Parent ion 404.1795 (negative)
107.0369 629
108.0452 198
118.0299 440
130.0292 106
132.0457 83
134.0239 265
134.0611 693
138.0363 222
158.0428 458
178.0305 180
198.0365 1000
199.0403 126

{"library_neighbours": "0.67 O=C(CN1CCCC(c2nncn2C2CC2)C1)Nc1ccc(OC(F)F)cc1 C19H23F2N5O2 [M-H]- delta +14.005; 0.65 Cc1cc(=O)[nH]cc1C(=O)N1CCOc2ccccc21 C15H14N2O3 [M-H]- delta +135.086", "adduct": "[M-H]-", "candidate_formulas": "C21H25F2N3O3 (+0.9 ppm), C25H28NO2P (+2.5 ppm), C15H28ClN7O4 (-5.8 ppm), C14H30F2N3O6P (+6.8 ppm); 102 CHNOPSFCl formulas within 10 ppm", "formula": "C21H25F2N3O3", "fragments": "158.0428 C7H6F2NO-; 134.0611 C8H8NO-; 107.0369 C6H5NO-", "smiles": "CCOc1ccccc1N1CCN(CC(=O)Nc2ccc(OC(F)F)cc2)CC1", "instrument": "Bruker timsTOF Pro 2", "collision_energy": "60 eV", "ccs": "202.5"}
